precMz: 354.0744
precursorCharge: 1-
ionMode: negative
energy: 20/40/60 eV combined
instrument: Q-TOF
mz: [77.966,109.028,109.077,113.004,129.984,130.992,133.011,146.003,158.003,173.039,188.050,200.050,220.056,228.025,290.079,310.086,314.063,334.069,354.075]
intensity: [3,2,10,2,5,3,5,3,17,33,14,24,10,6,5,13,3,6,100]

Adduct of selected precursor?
[M-H]-
Molecular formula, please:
C12H16F3N3O4S
Formula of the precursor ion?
C12H15F3N3O4S-
Key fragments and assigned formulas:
334.069 C12H14F2N3O4S-, 310.086 C11H15F3N3O2S-, 200.050 C7H10N3O2S-, 188.050 C6H10N3O2S-, 173.039 C6H9N2O2S-, 158.003 C4H4N3O2S-, 129.984 C3H2N2O2S-, 109.077 C6H9N2-
In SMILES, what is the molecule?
CC(C)n1cnc(S(=O)(=O)N2CC(C(=O)O)C(C(F)(F)F)C2)c1
